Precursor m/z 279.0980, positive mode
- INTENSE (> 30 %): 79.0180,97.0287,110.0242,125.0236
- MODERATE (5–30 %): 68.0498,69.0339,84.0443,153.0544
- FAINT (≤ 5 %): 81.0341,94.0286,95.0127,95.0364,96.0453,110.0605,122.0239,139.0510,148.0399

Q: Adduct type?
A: [M+H]+
Q: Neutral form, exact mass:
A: 278.0903
Q: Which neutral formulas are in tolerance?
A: C13H14N2O5 (+1.6 ppm), C11H16F2N2O2S (+2.4 ppm), C16H13F3O (-4.0 ppm), C13H15ClN4O (-9.8 ppm); 30 CHNOPSFCl formulas within 10 ppm
Q: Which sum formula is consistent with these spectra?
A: C13H14N2O5
Q: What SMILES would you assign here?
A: CCOC(=O)c1ccc(CNC(=O)c2cc(C)on2)o1
Q: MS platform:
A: Bruker timsTOF Pro 2
Q: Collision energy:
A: 40 eV
Q: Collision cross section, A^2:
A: 159.4
